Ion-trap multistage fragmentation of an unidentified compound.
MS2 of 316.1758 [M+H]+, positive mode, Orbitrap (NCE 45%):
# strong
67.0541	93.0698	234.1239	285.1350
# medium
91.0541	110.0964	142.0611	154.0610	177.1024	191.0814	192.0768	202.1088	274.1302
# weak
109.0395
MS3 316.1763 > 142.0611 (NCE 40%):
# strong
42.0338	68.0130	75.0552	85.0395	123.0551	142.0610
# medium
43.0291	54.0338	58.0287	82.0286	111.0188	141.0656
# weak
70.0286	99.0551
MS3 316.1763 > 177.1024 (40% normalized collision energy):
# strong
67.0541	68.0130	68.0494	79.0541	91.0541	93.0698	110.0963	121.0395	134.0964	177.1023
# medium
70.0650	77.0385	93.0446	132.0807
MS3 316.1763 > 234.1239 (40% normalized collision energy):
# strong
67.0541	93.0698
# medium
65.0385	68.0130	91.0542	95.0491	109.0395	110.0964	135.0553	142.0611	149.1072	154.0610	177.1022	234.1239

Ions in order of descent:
C16H22N5O2+ -(C11H14N2)-> C5H8N3O2+
C16H22N5O2+ -(C4H6N2)-> C12H16N3O2+
Provide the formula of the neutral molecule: C16H21N5O2
What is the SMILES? Cc1cnn(C2CC3CCC(C2)N3c2cc(=O)n(C)c(=O)[nH]2)c1
